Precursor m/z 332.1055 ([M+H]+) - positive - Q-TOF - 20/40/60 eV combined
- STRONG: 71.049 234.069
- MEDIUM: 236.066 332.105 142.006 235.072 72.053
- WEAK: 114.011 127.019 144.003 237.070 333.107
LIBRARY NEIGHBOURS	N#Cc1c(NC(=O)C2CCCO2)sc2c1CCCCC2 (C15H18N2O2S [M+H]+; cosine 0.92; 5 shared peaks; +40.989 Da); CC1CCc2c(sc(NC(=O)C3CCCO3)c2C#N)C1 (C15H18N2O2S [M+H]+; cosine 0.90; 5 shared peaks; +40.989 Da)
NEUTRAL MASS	331.0975
FORMULA	C18H18ClNO3
FRAGMENTS	234.069 C13H13ClNO+, 142.006 C6H5ClNO+, 114.011 C5H5ClN+, 71.049 C4H7O+
RDBE	10
SMILES	Cc1cccc(Oc2ccc(Cl)cc2NC(=O)C2CCCO2)c1
